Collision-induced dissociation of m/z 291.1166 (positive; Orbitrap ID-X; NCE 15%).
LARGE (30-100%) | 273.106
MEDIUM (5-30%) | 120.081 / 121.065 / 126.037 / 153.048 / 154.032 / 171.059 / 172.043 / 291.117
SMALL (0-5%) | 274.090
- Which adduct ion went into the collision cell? [M+H]+
- What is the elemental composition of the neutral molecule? C15H18N2O2S
- What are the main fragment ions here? 273.106 C15H17N2OS+; 171.059 C7H11N2OS+; 154.032 C7H8NOS+; 153.048 C7H9N2S+; 126.037 C6H8NS+; 121.065 C8H9O+; 120.081 C8H10N+
- Which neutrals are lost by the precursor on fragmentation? H2O (water) to 273.106
- Sum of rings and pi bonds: 8
- Compound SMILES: C(CO)(NC(=O)Cc1csc(CC)n1)c1ccccc1
